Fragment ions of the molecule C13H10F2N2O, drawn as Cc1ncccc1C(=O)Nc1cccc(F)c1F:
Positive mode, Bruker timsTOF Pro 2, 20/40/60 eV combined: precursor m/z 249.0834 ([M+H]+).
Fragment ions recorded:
65.040	28
78.035	22
92.050	453
94.065	46
120.045	364
249.084	999
